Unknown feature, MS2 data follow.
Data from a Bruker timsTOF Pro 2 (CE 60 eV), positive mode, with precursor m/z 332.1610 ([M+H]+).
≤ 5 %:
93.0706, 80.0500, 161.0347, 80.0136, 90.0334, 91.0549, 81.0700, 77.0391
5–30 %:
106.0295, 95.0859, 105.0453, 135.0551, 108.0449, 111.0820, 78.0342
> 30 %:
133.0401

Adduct [M+H]+ -> M = 332.1610 - 1.0073 = 331.1537 Da
Formula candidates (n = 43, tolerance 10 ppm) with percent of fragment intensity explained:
C17H21N3O4 +1.6 ppm, 100%
C11H22N7O3P +4.7 ppm, 100%
C15H18FN7O -5.9 ppm, 100%
Rather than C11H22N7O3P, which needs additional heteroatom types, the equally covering C17H21N3O4 is selected (+1.6 ppm, RDBE 9).
Here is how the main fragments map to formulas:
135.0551 C7H7N2O+, loss of C10H15NO3
133.0401 C7H5N2O+, loss of C10H17NO3
111.0820 C7H11O+, loss of C10H11N3O3
108.0449 C6H6NO+, loss of C11H16N2O3
105.0453 C6H5N2+, loss of C11H17NO4
95.0859 C7H11+, loss of C10H11N3O4
78.0342 C5H4N+, loss of C12H18N2O4
Annotated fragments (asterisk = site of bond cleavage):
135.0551 *Nc1ccc2oc(*)nc2c1
133.0401 *Nc1ccc2oc(*)nc2c1
111.0820 *C1CCOC(CC)C1
Everything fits 5-[2-(2-ethyloxan-4-yl)acetamido]-1,3-benzoxazole-2-carboxamide, C17H21N3O4, SMILES CCC1CC(CC(=O)Nc2ccc3oc(C(N)=O)nc3c2)CCO1.
